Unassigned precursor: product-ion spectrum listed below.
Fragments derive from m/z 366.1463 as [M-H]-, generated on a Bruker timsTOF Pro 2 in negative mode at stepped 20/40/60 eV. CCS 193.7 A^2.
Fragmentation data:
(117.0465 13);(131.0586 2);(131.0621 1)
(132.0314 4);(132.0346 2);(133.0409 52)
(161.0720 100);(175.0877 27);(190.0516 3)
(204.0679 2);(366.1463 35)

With [M-H]- as the ion type, we get M = 366.1463 + 1.0073 = 367.1536.
formula_candidates=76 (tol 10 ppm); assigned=C20H21N3O4; error=+1.0 ppm; rdbe=12
My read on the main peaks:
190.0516 C10H8NO3-, loss of C10H12N2O
175.0877 C10H11N2O-, loss of C10H9NO3
161.0720 C9H9N2O-, loss of C11H11NO3
133.0409 C7H5N2O-, loss of C13H15NO3
117.0465 C7H5N2-, loss of C13H15NO4
Annotated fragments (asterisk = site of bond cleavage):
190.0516 *C(=O)NCc1ccc(C(=O)OC)cc1
175.0877 *Cn1c(=O)n(CC)c2ccccc21
161.0720 *n1c(=O)n(CC)c2ccccc21
133.0409 *n1c(=O)n(*)c2ccccc21
Which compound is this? methyl 4-{[2-(3-ethyl-2-oxo-2,3-dihydro-1H-1,3-benzodiazol-1-yl)acetamido]methyl}benzoate, C20H21N3O4, SMILES CCn1c(=O)n(CC(=O)NCc2ccc(C(=O)OC)cc2)c2ccccc21.
